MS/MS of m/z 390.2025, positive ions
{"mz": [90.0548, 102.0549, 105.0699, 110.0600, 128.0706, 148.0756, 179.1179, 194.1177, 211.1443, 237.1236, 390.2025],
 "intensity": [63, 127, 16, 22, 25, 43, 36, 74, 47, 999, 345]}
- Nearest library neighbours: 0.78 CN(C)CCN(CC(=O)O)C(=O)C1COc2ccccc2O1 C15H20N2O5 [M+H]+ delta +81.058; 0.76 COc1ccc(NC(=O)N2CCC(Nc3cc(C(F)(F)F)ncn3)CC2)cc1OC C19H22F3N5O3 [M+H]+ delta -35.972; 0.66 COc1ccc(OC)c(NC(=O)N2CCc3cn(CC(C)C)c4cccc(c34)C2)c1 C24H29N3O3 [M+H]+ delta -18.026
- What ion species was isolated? [M+H]+
- Possible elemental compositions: C12H29ClFN7O4 (-0.3 ppm), C20H27N3O5 (+0.4 ppm), C20H33ClFNOS (-0.8 ppm), C13H27N9O3S (-1.4 ppm); 38 CHNOPSFCl formulas within 5 ppm
- Elemental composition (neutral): C20H27N3O5
- Precursor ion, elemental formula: C20H28N3O5+
- Label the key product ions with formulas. 237.1236 C12H17N2O3+; 211.1443 C11H19N2O2+; 194.1177 C11H16NO2+; 102.0549 C4H8NO2+; 90.0548 C3H8NO2+
- Top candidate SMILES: COc1cccc(NC(=O)N2C3CCC2CC2(C3)CN(C)C(=O)CO2)c1OC
- What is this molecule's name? N-(2,3-dimethoxyphenyl)-4'-methyl-5'-oxo-8-azaspiro[bicyclo[3.2.1]octane-3,2'-morpholine]-8-carboxamide
- Which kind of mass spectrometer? Orbitrap ID-X
- Collision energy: 20% (normalized)
